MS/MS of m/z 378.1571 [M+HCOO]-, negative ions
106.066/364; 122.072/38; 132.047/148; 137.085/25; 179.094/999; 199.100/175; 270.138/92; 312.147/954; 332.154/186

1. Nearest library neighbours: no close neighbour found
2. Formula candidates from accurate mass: C16H28FNOS2 (-2.2 ppm), C10H25ClFN5O4 (+3.0 ppm), C9H25FN5O5P (+3.5 ppm), C16H20FN5O2 (-3.6 ppm), C9H22F3N7OS (+9.1 ppm); 34 CHNOPSFCl formulas within 10 ppm
3. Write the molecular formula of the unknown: C16H20FN5O2
4. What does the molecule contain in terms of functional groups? amide, pyridine, pyrrolidine
5. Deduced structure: Cc1ccc(CC(=O)NCC2CC(F)CN2c2nnc(C)o2)cn1
6. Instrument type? Bruker timsTOF Pro 2
7. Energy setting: stepped 20/40/60 eV
8. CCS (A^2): 190.7
